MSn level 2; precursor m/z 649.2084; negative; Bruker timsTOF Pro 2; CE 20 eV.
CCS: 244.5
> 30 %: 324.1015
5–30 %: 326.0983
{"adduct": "[2M-H]-", "formula": "C16H20ClNO4"}
